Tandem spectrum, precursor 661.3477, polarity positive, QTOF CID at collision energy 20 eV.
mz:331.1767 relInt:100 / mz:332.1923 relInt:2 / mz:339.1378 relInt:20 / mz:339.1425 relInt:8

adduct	[2M+H]+
formula	C17H22N4O3
rdbe	9
